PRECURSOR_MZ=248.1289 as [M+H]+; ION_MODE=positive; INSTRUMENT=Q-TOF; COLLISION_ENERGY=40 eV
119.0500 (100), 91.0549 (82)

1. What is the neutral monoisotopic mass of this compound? 247.1208
2. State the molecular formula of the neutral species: C14H17NO3
3. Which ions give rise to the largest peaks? 119.0500 C8H7O+; 91.0549 C7H7+
4. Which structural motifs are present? carboxylic acid, amide, benzene ring
5. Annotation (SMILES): Cc1ccc(C(=O)NC2CCC(C(=O)O)C2)cc1
